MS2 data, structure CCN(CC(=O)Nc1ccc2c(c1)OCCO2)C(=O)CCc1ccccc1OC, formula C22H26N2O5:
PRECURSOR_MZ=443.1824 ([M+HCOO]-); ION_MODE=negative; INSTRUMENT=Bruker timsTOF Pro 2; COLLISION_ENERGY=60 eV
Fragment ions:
121.017 = 4 = C6H3NO2-, 122.023 = 10 = C6H4NO2-, 133.065 = 3 = C9H9O-, 147.032 = 10, 149.012 = 100 = C7H3NO3-, 207.077 = 63 = C10H11N2O3-, 214.086 = 3 = C13H12NO2-, 235.109 = 14 = C12H15N2O3-
